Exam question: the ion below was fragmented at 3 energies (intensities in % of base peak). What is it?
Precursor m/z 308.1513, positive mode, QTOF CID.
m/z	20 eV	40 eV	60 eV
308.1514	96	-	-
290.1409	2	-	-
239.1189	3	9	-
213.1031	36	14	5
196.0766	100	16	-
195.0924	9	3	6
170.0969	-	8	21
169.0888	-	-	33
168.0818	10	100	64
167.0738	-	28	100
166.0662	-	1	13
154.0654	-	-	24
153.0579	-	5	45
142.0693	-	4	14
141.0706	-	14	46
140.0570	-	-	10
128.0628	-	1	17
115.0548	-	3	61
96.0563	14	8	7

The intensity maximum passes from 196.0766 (C13H10NO+) at low energy to 167.0738 (C12H9N+) at high energy.
Fragmented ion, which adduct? [M+H]+
Interpreted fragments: 213.1031 C13H13N2O+, 196.0766 C13H10NO+, 170.0969 C12H12N+, 169.0888 C12H11N+, 168.0818 C12H10N+, 167.0738 C12H9N+, 166.0662 C12H8N+, 154.0654 C11H8N+
Formula: C17H17N5O
Any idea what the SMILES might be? Cc1ccc(-c2cncc(C(=O)NC(C)c3nc[nH]n3)c2)cc1
